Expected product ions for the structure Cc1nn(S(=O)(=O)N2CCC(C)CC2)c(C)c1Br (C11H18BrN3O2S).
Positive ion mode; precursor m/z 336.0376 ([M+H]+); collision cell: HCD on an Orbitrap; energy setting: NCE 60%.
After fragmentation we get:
41.038 / 7 C3H5+, 42.034 / 49 C2H4N+, 43.054 / 2 C3H7+, 44.049 / 3 C2H6N+, 55.054 / 3 C4H7+, 56.049 / 100 C3H6N+, 69.070 / 42 C5H9+, 70.065 / 7 C4H8N+, 71.085 / 4 C5H11+, 98.096 / 61 C6H12N+
